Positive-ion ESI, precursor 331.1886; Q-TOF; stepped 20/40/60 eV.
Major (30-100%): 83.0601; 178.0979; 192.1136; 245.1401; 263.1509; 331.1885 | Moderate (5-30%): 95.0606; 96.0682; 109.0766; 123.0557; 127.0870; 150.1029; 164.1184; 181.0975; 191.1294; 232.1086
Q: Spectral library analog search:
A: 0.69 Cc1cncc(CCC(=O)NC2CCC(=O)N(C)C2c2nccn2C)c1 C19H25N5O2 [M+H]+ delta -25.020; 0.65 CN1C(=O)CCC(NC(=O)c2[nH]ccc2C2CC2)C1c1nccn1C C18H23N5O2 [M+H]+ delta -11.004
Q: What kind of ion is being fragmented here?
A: [M+H]+
Q: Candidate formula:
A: C16H22N6O2
Q: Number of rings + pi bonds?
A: 9
Q: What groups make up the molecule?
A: amide; lactam; imidazole; pyrazole
Q: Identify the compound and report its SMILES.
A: CN1C(=O)CCC(NC(=O)CCn2cccn2)C1c1nccn1C
